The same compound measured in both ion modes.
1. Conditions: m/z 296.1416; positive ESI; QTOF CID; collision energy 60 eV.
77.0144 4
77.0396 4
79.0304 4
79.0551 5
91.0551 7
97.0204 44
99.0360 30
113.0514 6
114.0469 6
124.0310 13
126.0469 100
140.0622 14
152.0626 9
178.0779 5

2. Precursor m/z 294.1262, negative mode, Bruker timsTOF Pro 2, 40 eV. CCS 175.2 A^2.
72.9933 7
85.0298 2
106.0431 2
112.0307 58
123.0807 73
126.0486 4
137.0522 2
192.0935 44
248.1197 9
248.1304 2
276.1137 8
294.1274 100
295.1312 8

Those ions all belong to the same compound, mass 295.1343 from 296.1416 as [M+H]+, 295.1335 from 294.1262 as [M-H]-.
formula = C14H18FN3O3
fragments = from the [M+H]+ precursor, 140.0622 C6H7FN3+, 126.0469 C5H5FN3+, 124.0310 C5H3FN3+, 99.0360 C4H4FN2+, 97.0204 C4H2FN2+
smiles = O=C(O)C1CCC(C2CCN(c3ncc(F)cn3)CC2)O1
